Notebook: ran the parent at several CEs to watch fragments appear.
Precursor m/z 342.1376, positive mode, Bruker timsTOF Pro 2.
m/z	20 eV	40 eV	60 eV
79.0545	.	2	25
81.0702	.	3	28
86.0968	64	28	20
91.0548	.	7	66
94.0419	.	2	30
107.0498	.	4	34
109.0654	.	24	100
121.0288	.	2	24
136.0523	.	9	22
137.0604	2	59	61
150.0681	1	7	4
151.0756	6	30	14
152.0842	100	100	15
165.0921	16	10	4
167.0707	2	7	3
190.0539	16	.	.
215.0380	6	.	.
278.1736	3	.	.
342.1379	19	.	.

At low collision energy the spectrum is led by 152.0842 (C9H12O2+); at high energy, 109.0654 (C7H9O+) takes over.
Adduct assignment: [M+H]+. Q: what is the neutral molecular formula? C16H23NO5S. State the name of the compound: N-cyclopropyl-2-(4,5-dimethoxy-2-methylbenzenesulfonyl)-N-ethylacetamide. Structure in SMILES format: CCN(C(=O)CS(=O)(=O)c1cc(OC)c(OC)cc1C)C1CC1.
